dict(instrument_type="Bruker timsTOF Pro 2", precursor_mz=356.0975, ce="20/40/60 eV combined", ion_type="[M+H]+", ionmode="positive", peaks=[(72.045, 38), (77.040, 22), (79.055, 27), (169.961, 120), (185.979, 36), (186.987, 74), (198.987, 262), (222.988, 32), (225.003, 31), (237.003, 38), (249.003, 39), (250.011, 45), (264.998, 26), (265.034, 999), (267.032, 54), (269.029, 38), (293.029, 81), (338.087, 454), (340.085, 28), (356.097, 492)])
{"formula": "C15H22BrN3O2", "smiles": "OC1(CC(=O)N(C)C)CCCN(c2cc(C)c(Br)cn2)C1"}
